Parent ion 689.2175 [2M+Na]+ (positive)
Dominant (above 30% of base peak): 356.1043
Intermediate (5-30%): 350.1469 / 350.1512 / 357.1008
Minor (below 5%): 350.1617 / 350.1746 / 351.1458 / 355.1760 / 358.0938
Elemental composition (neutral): C16H19N3O3S. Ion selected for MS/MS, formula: C32H38N6NaO6S2+. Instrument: Bruker timsTOF Pro 2. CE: 20 eV. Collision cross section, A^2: 244.7.
